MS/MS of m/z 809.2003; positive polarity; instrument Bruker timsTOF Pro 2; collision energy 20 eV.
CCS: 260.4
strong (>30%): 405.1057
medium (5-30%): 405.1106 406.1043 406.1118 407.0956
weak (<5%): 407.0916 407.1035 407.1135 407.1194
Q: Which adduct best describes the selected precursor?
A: [2M+H]+
Q: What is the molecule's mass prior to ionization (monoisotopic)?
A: 404.0977
Q: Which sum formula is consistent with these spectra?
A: C18H20N4O3S2
Q: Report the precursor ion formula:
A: C36H41N8O6S4+
